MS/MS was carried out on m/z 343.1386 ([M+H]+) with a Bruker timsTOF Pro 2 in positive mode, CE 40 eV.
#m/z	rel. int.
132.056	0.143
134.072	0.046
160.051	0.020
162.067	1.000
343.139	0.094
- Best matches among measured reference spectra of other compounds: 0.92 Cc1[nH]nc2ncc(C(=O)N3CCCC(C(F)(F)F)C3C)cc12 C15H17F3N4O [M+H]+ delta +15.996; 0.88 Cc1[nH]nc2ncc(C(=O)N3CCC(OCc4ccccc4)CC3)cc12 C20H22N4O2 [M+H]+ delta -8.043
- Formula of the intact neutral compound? C15H17F3N4O2
- Proposed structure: Cc1[nH]nc2ncc(C(=O)N3CC(C(F)(F)F)OC(C)(C)C3)cc12
